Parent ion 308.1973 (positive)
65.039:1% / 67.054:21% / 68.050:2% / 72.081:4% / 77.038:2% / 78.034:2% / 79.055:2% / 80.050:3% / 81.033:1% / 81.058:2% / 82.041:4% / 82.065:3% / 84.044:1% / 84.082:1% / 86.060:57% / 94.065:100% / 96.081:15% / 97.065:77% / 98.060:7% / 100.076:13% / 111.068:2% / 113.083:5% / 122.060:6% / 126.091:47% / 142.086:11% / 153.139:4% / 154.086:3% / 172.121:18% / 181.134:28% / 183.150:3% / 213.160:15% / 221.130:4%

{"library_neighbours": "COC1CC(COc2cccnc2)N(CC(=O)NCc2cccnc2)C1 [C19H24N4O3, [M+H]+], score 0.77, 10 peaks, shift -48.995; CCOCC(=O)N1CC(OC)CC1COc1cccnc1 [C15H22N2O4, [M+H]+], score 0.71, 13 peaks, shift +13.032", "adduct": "[M+H]+", "candidate_formulas": "C16H25N3O3 (+1.4 ppm), C14H30NO4P (-4.0 ppm), C11H26ClN7O (+4.2 ppm), C14H22FN7 (-6.7 ppm); 14 CHNOPSFCl formulas within 10 ppm", "formula": "C16H25N3O3", "precursor_ion": "C16H26N3O3+", "smiles": "CCCNC(=O)CN1CC(OC)CC1COc1cccnc1", "instrument": "Bruker timsTOF Pro 2", "collision_energy": "40 eV", "ccs": "170.8"}
